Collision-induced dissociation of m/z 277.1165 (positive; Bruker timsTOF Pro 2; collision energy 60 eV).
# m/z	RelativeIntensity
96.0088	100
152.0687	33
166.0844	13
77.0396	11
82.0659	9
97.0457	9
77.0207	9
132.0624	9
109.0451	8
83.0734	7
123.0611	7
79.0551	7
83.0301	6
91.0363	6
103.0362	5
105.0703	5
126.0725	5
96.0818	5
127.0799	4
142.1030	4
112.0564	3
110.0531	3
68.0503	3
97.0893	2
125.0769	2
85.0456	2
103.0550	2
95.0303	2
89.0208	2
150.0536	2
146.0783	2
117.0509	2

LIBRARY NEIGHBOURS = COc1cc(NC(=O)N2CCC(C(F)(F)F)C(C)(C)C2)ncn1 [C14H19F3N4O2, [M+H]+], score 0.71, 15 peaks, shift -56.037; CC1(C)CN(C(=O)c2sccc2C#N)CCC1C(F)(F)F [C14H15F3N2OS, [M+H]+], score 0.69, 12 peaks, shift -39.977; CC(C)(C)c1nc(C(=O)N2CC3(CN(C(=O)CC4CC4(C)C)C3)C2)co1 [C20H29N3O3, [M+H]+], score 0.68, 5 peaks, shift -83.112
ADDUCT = [M+H]+
CANDIDATE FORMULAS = C12H15F3N2O2 (+2.4 ppm), C17H18ClF (+4.0 ppm), C10H20N4OS2 (+5.0 ppm); 21 CHNOPSFCl formulas within 10 ppm
FORMULA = C12H15F3N2O2
PRECURSOR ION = C12H16F3N2O2+
FRAGMENTS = 166.0844 C7H11F3N+, 152.0687 C6H9F3N+, 96.0088 C4H2NO2+, 82.0659 C5H8N+, 77.0207 C3H3F2+
SMILES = c1cc(C(=O)N2CCC(C(F)(F)F)C(C)(C)C2)no1
NAME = 3,3-dimethyl-1-(1,2-oxazole-3-carbonyl)-4-(trifluoromethyl)piperidine
